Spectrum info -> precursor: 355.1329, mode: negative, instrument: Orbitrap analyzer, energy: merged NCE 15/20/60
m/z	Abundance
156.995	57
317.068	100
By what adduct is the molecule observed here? [M+Cl]-
exact_mass_neutral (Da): 320.1637
Based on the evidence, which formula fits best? C19H20N4O
